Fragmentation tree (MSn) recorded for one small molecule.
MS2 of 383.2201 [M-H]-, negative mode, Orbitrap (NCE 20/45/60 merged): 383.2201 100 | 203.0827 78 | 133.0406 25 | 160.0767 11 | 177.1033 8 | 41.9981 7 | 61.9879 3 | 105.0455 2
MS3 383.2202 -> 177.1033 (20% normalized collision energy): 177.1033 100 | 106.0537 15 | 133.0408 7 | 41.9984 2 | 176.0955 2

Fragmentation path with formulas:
C20H27N6O2- -(C10H14N4O)-> C10H13N2O-
From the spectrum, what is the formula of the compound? C20H28N6O2
Structure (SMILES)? CC(C)C(=O)Nc1ccc(NC(=O)N2CCN(Cc3nccn3C)CC2)cc1
